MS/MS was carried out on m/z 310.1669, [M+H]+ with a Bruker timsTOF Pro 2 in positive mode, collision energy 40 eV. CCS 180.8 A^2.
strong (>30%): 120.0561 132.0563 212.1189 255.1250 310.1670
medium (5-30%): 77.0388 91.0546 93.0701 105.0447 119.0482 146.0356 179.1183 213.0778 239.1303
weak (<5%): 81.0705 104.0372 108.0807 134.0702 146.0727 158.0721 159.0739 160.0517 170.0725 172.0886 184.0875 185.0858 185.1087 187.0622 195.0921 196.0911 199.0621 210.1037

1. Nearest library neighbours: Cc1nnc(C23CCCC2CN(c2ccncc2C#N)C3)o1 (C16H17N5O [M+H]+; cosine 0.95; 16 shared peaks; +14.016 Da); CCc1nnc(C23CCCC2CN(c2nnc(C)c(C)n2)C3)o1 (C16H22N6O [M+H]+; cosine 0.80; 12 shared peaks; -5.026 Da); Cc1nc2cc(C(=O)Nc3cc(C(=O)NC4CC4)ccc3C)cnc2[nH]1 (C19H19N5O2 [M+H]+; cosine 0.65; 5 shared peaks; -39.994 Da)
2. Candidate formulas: C17H19N5O (+2.1 ppm), C13H27NO5S (-4.4 ppm), C11H21F2N5O3 (-5.2 ppm), C12H19F4N5 (+6.4 ppm), C11H24ClN5O3 (+9.2 ppm); 22 CHNOPSFCl formulas within 10 ppm
3. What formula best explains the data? C17H19N5O
4. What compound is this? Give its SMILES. CCc1nnc(C23CCCC2CN(c2ccncc2C#N)C3)o1
